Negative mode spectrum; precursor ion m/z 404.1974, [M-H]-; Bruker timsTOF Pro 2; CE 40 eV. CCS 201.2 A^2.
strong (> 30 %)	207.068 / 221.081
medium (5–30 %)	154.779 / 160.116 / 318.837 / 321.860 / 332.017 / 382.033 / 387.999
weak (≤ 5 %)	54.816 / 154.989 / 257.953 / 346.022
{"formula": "C24H27N3O3", "precursor_ion": "C24H26N3O3-", "name": "1-{3-[2-(4-methoxyphenyl)-1H-indol-3-yl]propanoyl}piperidine-3-carboxamide", "smiles": "c1cccc2c(CCC(=O)N3CCCC(C(N)=O)C3)c(-c3ccc(OC)cc3)[nH]c12"}
